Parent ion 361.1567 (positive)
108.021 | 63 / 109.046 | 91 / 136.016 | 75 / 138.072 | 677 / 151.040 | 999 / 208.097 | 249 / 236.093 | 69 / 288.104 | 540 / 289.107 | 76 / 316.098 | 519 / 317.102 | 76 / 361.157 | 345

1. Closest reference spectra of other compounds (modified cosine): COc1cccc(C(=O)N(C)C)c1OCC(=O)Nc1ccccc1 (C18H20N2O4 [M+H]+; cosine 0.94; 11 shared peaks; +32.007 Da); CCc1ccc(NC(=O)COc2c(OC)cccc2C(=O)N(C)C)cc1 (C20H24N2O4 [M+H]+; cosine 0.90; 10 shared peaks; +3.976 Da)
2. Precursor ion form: [M+H]+
3. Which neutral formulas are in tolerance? C19H21FN2O4 (+2.5 ppm), C14H22ClFN6O2 (+4.8 ppm), C9H20ClF3N10 (-5.2 ppm), C18H29ClO3S (-8.8 ppm); 86 CHNOPSFCl formulas within 10 ppm
4. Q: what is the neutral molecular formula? C19H21FN2O4
5. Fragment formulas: 316.098 C17H15FNO4+, 288.104 C16H15FNO3+, 236.093 C12H14NO4+, 208.097 C11H14NO3+, 138.072 C8H9FN+, 109.046 C7H6F+
6. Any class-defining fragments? 109.046 = fluorobenzyl
7. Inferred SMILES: COc1cccc(C(=O)N(C)C)c1OCC(=O)Nc1ccc(C)c(F)c1
8. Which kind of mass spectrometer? Bruker timsTOF Pro 2
9. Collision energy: 20/40/60 eV combined
10. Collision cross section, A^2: 186.1
